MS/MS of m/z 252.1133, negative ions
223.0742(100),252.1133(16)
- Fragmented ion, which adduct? [M-H]-
- Enter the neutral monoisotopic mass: 253.1215
- Which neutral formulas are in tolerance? C7H19N5O3S (-1.1 ppm), C10H15F4N3 (+1.4 ppm), C15H15N3O (-3.7 ppm), C9H20ClN3O3 (+5.0 ppm); 6 CHNOPSFCl formulas within 5 ppm
- what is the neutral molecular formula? C15H15N3O
- Annotated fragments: 223.0742 C13H9N3O-
- What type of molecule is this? Quinolines and derivatives / Benzoquinolines
- Which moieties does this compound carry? aniline nitrogen; benzene ring; pyridine
- Inferred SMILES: CCOc1ccc2nc3cc(N)ccc3c(N)c2c1
- Name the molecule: Ethacridine
- Which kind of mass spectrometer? Orbitrap ID-X
- Which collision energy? stepped or merged NCE 20/30/60
